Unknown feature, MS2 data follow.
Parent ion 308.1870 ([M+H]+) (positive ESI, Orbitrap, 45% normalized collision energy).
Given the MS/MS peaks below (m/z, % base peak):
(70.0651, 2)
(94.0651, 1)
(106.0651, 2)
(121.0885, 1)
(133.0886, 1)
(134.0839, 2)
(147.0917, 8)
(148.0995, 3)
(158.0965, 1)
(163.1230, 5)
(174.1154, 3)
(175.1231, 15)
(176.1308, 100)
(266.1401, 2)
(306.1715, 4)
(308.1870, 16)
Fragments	176.1308 C11H16N2+, 175.1231 C11H15N2+, 174.1154 C11H14N2+, 163.1230 C10H15N2+, 148.0995 C9H12N2+, 147.0917 C9H11N2+
Formula	C18H21N5
Groups	nitrile, pyridine, pyrrolidine
Smiles	c1c(CNc2ccc(C)c(C#N)n2)cc(N2CCCC2)nc1C
